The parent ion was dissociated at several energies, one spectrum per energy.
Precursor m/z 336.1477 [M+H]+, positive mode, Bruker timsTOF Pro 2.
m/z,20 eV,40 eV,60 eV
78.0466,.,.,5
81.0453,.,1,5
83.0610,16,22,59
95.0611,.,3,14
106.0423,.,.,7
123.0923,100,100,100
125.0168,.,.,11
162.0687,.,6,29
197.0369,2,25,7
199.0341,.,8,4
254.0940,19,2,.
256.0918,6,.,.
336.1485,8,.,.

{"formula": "C17H22ClN3O2", "smiles": "CCC(NCCc1cc(Cl)c2c(c1)OCCO2)c1nccn1C"}
